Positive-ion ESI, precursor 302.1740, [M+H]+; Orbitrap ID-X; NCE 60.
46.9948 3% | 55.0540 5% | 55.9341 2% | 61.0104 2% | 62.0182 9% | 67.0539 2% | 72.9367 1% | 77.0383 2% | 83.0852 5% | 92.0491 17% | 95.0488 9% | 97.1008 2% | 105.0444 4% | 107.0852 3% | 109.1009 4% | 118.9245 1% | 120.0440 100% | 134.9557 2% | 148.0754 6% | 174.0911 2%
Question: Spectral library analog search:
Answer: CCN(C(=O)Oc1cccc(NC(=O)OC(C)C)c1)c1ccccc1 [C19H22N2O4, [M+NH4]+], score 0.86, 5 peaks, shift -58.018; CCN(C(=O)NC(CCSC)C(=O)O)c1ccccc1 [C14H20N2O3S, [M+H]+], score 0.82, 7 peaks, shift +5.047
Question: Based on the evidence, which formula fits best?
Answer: C18H23NO3
Question: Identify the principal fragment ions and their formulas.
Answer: 148.0754 C9H10NO+, 120.0440 C7H6NO+, 95.0488 C6H7O+, 92.0491 C6H6N+, 83.0852 C6H11+
Question: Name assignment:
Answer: N-ethyl-4,7,7-trimethyl-3-oxo-N-phenyl-2-oxabicyclo[2.2.1]heptane-1-carboxamide
Question: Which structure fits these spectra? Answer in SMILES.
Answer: O1C(=O)C2(C)CCC1(C(=O)N(CC)c1ccccc1)C2(C)C
